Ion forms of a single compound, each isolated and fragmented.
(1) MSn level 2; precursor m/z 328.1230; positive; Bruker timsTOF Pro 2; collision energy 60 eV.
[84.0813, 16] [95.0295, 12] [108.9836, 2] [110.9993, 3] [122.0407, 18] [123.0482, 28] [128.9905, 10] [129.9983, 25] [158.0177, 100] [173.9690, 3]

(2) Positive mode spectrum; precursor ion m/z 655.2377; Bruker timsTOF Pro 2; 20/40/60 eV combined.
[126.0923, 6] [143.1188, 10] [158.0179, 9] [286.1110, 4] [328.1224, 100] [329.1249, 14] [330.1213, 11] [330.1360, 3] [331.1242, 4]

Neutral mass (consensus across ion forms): 327.1157 from 328.1230 as [M+H]+; 327.1152 from 655.2377 as [2M+H]+
FORMULA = C15H19ClFN3O2
FRAGMENTS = from the [M+H]+ precursor, 158.0177 C7H6ClFN+; 129.9983 C6H4ClF+; 123.0482 C7H6FN+; 122.0407 C7H5FN+; 84.0813 C5H10N+
SMILES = CC(=O)N1CCC(NC(=O)CNc2ccc(Cl)c(F)c2)CC1
